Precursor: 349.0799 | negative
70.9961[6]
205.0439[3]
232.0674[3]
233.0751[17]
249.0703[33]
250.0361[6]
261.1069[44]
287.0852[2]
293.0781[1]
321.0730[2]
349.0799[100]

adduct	[M-H]-
formula	C15H18N4O2S2
fragments	249.0703 C12H13N2O2S-; 233.0751 C12H13N2OS-; 205.0439 C10H9N2OS-
smiles	c1(C(=O)NCC)c(NC(=O)c2snnc2C)sc2c1CCCC2
name	N-[3-(ethylcarbamoyl)-4,5,6,7-tetrahydro-1-benzothiophen-2-yl]-4-methyl-1,2,3-thiadiazole-5-carboxamide
instrument	Bruker timsTOF Pro 2
collision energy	20 eV
ccs	181.3
